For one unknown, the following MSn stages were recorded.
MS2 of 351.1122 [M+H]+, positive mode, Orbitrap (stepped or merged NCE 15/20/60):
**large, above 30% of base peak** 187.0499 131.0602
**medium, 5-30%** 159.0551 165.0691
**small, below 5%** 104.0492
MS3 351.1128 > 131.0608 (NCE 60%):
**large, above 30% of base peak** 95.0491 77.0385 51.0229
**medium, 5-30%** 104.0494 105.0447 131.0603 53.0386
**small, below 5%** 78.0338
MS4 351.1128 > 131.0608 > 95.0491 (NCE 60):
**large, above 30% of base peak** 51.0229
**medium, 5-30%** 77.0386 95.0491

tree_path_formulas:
C15H19N4O4S+ -(C7H12N2O4S)-> C8H7N2+
1. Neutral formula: C15H18N4O4S
2. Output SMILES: CS(=O)(=O)N1CCN(C(=O)Cn2c(=O)cnc3ccccc32)CC1
